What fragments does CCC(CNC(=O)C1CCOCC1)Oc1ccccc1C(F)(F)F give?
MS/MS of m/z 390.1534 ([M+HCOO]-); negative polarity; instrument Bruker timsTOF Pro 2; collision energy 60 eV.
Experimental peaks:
abundant (> 30 %) | 161.0226 [C7H4F3O-]
less abundant (5–30 %) | 141.0155 [C7H3F2O-]
low abundance (≤ 5 %) | 93.0147; 121.0108
Ion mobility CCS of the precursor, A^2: 189.9
